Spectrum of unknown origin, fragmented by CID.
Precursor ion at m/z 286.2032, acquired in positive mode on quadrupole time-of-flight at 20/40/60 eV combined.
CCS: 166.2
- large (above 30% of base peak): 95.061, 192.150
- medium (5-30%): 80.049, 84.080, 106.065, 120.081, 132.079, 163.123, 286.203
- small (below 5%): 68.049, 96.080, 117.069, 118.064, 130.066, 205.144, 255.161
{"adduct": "[M+H]+", "formula": "C16H23N5", "smiles": "Cc1n[nH]cc1CNCC1CCN(C)C1c1cccnc1", "name": "[(3-methyl-1H-pyrazol-4-yl)methyl]({[(2R,3S)-1-methyl-2-(pyridin-3-yl)pyrrolidin-3-yl]methyl})amine"}
